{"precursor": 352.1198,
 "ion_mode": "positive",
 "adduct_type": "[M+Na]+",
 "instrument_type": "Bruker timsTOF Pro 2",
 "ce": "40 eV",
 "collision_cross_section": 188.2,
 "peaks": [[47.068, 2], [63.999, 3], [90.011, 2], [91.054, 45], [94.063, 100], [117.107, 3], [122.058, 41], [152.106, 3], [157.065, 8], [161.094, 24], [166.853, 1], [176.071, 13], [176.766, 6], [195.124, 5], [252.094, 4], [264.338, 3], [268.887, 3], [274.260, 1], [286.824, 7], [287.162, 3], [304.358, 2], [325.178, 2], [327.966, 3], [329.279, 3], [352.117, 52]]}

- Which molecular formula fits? C15H23NO5S
- Compound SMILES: COc1cc(C)c(S(=O)(=O)CC(=O)N(C)C(C)C)cc1OC
- What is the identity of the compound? 2-(4,5-dimethoxy-2-methylbenzenesulfonyl)-N-methyl-N-(propan-2-yl)acetamide
